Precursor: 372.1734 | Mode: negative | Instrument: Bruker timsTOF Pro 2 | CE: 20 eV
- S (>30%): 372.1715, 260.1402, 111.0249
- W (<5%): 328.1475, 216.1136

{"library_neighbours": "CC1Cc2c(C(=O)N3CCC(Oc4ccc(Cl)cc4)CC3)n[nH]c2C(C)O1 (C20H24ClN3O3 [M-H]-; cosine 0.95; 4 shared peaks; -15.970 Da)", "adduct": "[M-H]-", "formula": "C20H24FN3O3", "precursor_ion": "C20H23FN3O3-", "fragments": "260.1402 C14H18N3O2-, 111.0249 C6H4FO-", "smiles": "CC1Cc2c(C(=O)N3CCC(Oc4cccc(F)c4)CC3)n[nH]c2C(C)O1", "name": "rac-1-[(5R,7S)-5,7-dimethyl-1H,4H,5H,7H-pyrano[3,4-c]pyrazole-3-carbonyl]-4-(3-fluorophenoxy)piperidine"}
